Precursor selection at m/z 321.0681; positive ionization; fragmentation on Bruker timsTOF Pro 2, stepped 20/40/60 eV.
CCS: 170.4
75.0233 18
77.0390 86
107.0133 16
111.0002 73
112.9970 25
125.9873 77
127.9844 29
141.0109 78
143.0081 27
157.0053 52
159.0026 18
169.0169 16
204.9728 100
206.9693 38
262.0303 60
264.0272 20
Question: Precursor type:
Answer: [M+H]+
Question: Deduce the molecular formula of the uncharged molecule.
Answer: C12H17ClN2O4S
Question: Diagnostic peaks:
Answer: 77.0390 = phenyl
Question: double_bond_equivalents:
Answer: 5
Question: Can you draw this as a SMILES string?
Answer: CCN(CC(=O)NC)S(=O)(=O)c1ccc(OC)c(Cl)c1
